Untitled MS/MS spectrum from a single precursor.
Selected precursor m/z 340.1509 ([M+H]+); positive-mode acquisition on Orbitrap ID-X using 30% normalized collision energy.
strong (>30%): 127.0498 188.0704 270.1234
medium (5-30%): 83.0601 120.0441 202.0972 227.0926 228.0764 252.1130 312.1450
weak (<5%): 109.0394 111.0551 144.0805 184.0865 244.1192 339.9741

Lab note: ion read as [M+H]+, so M = 340.1509 - 1.0073 = 339.1436 Da.
A 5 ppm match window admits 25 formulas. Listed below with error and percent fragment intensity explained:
C13H21ClF3N5 -0.4 ppm, 76%
C16H17N7O2 -2.2 ppm, 100%
C18H20F3NO2 -2.9 ppm, 79%
C11H20F3N7S -4.9 ppm, 71%
Discriminating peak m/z 83.0601: C16H17N7O2 explains as C4H7N2+; C18H20F3NO2 has no candidate.
Since C16H17N7O2 explains more fragment intensity than any rival, it was chosen (-2.2 ppm, RDBE 12).
Assign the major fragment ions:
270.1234 C15H16N3O2+, loss of CH2N4
252.1130 C15H14N3O+, loss of CH4N4O
228.0764 C12H10N3O2+, loss of C4H8N4
202.0972 C11H12N3O+, loss of C5H6N4O
188.0704 C11H10NO2+, loss of C5H8N6
144.0805 C10H10N+, loss of C6H8N6O2
120.0441 C7H6NO+, loss of C9H12N6O
109.0394 C5H5N2O+, loss of C11H13N5O
83.0601 C4H7N2+, loss of C12H11N5O2
Bond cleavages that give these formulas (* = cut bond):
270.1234 *CCCC(=O)Nc1cccc(C(=O)c2nccn2C)c1
228.0764 *C(=O)Nc1cccc(C(=O)c2nccn2C)c1
202.0972 *Nc1cccc(C(=O)c2nccn2C)c1
188.0704 *CCCC(=O)Nc1cccc(C(*)=O)c1
All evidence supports C16H17N7O2 with the connectivity Cn1ccnc1C(=O)c1cccc(NC(=O)CCCn2cnnn2)c1.
